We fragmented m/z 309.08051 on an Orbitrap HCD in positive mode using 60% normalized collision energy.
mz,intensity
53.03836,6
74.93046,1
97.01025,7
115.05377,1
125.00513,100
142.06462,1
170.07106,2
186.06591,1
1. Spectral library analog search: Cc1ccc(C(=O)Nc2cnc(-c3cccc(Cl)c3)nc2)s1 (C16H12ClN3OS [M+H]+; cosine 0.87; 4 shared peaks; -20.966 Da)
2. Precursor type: [M+H]+
3. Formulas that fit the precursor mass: C16H12N4OS (+0.2 ppm), C17H18Cl2O (-0.8 ppm), C7H12F4N4O5 (-3.7 ppm), C10H15Cl2FN6 (+4.2 ppm); 30 CHNOPSFCl formulas within 5 ppm
4. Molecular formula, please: C16H12N4OS
5. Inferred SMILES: Cc1ccc(-c2nc(-c3cccc(-c4ccn[nH]4)c3)no2)s1
6. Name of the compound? 5-(5-METHYLTHIOPHEN-2-YL)-3-[3-(1H-PYRAZOL-5-YL)PHENYL]-1,2,4-OXADIAZOLE
